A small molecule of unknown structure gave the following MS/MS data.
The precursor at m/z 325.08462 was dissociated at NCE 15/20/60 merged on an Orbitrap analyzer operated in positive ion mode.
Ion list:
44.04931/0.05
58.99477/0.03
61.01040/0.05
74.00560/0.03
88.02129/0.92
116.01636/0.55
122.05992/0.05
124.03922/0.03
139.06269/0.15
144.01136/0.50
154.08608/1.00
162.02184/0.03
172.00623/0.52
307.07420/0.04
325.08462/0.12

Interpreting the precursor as [M+H]+ gives M = 325.08462 - 1.0073, i.e. 324.0773 Da.
At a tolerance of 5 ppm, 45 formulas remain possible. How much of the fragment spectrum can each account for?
C9H17ClN6O3S +0.6 ppm, 100%
C12H18F2N2O2S2 -1.3 ppm, 100%
C14H16N2O5S -2.0 ppm, 100%
C15H17FN2OS2 +2.2 ppm, 68%
C12H10F2N6O3 -2.8 ppm, 60%
Parsimony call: C14H16N2O5S (-2.0 ppm, RDBE 8) beats C9H17ClN6O3S, which covers the fragments equally but needs more heteroatom kinds.
Key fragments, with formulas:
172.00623 C6H6NO3S+, loss of C8H11NO2
154.08608 C8H12NO2+, loss of C6H5NO3S
144.01136 C5H6NO2S+, loss of C9H11NO3
116.01636 C4H6NOS+, loss of C10H11NO4
88.02129 C3H6NS+, loss of C11H11NO5
Pieces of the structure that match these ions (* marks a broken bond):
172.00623 *C(=O)CN1C(=O)CSCC1=O
154.08608 *Nc1ccc(OC)cc1OC
144.01136 *CN1C(=O)CSCC1=O
What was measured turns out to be C(=O)(CN1C(=O)CSCC1=O)Nc1ccc(OC)cc1OC, i.e. C14H16N2O5S.
